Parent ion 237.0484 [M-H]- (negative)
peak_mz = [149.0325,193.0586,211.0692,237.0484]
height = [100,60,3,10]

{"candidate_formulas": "C11H8F2N2O2 (+1.2 ppm), C16H11Cl (+3.1 ppm), C14H10N2S (-3.3 ppm), C8H9F3N2O3 (-3.6 ppm), C6H9ClF2N6 (+4.8 ppm); 8 CHNOPSFCl formulas within 5 ppm", "formula": "C8H9F3N2O3", "smiles": "Cc1nn(CCO)c(C(F)(F)F)c1C(=O)O", "instrument": "Orbitrap ID-X", "collision_energy": "15% (normalized)"}
